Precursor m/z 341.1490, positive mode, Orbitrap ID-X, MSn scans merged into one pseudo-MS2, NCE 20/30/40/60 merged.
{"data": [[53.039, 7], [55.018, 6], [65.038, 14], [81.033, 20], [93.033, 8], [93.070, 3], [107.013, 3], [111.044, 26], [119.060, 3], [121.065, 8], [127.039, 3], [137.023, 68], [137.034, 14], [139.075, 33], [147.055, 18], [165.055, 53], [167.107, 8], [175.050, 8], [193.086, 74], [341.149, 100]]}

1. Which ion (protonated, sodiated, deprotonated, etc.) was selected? [M+H]+
2. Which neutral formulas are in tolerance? C19H20N2O4 (-1.7 ppm), C20H21FN2S (+2.3 ppm), C12H22F6N2S (+2.7 ppm), C12H20N8O2S (-3.7 ppm), C12H26ClN4O3P (-4.1 ppm); 30 CHNOPSFCl formulas within 5 ppm
3. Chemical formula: C19H20N2O4
4. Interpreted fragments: 193.086 C11H13O3+, 175.050 C9H7N2O2+, 167.107 C10H15O2+, 165.055 C9H9O3+, 147.055 C8H7N2O+, 139.075 C8H11O2+, 121.065 C8H9O+, 119.060 C7H7N2+
5. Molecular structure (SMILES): CCOc1ccc(C(=O)Nc2ccc3c(c2)CC(=O)N3)cc1OCC
